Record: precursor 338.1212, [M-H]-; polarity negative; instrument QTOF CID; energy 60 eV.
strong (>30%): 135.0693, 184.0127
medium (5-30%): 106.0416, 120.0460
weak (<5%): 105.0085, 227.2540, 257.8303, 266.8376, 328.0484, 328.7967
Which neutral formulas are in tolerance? C17H19F2NO4 (+0.8 ppm), C12H22F5NO2S (-2.0 ppm), C20H18FNO3 (+4.1 ppm), C14H23F2NO4S (-9.2 ppm); 54 CHNOPSFCl formulas within 10 ppm
What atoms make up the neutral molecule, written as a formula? C17H19F2NO4
Present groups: carboxylic acid; amide; methoxy; benzene ring
SMILES: COc1cc(C(=O)O)ccc1CCNC(=O)C1CC2(C1)CC2(F)F
